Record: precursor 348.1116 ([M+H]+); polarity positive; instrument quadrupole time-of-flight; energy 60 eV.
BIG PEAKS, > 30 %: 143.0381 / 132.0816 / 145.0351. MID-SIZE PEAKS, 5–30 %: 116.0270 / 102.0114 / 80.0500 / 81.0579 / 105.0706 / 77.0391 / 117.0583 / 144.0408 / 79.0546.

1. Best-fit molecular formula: C17H18ClN3O3
2. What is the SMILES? Cc1nn(CC(=O)N2CCc3ccccc3C2C(=O)O)c(C)c1Cl
